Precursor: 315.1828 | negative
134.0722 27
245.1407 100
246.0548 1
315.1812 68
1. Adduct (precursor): [M-H]-
2. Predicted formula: C17H24N4O2
3. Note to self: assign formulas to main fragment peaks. 245.1407 C13H17N4O-; 134.0722 C7H8N3-
4. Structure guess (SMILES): CCCC(=O)N1CCCC(C(=O)Nc2cnc(C3CC3)nc2)C1
5. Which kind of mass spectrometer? Bruker timsTOF Pro 2
6. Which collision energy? 20/40/60 eV combined
7. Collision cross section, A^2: 206.0
